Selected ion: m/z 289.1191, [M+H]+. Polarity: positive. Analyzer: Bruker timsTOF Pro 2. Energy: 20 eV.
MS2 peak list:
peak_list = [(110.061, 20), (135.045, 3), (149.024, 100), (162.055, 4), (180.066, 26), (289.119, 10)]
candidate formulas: C8H22ClN4O3P (+0.1 ppm), C15H16N2O4 (+2.8 ppm), C14H21ClO4 (-3.5 ppm), C10H17ClN6O2 (+5.8 ppm); 38 CHNOPSFCl formulas within 10 ppm
formula: C15H16N2O4
fragments: 180.066 C9H10NO3+, 162.055 C9H8NO2+, 149.024 C8H5O3+, 110.061 C6H8NO+
smiles: Cc1noc(C)c1CN(C)C(=O)c1ccc2c(c1)OCO2
